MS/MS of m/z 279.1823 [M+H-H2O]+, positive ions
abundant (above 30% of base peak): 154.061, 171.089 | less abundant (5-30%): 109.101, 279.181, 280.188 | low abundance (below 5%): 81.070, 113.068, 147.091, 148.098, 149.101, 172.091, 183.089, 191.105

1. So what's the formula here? C14H24N4O3
2. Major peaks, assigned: 171.089 C6H11N4O2+; 154.061 C6H8N3O2+; 109.101 C8H13+
3. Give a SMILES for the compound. COc1cc(NC(=O)NCC2(O)CCC(C)CC2)nn1C
4. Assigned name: 1-[(1-hydroxy-4-methylcyclohexyl)methyl]-3-(5-methoxy-1-methyl-1H-pyrazol-3-yl)urea
5. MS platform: Bruker timsTOF Pro 2
6. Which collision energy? 20 eV
7. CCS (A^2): 170.5
